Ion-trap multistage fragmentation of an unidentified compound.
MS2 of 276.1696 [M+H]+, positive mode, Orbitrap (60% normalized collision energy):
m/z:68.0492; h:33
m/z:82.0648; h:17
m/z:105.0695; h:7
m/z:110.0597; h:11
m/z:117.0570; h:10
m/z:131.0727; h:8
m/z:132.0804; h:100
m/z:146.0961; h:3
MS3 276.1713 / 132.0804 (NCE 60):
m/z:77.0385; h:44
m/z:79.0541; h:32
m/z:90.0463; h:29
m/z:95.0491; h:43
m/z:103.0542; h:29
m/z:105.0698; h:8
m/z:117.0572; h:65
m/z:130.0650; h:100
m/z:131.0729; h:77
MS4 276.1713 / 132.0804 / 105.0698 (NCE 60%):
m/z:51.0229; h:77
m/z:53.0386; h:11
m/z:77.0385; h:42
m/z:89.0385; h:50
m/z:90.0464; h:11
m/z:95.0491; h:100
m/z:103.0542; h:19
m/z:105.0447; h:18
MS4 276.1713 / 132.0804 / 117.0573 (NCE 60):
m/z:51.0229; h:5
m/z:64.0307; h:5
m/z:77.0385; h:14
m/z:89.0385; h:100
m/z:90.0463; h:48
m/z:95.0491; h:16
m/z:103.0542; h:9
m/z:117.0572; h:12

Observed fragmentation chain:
C15H22N3O2+, minus C6H12N2O2 gives C9H10N+, minus CHN gives C8H9+
C15H22N3O2+, minus C6H12N2O2 gives C9H10N+, minus CH3 gives C8H7N+
Which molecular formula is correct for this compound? C15H21N3O2
Tentative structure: O=C(CC1CNCC1O)NCc1cncc2c1CCC2
